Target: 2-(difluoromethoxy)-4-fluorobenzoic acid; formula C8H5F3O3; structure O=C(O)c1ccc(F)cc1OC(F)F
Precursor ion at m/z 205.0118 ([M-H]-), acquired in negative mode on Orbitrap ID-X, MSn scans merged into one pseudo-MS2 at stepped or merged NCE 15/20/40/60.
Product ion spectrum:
strong (>30%): 111.0249
medium (5-30%): 41.0031 65.0031 91.0188
weak (<5%): 49.0082 63.0239 161.0214
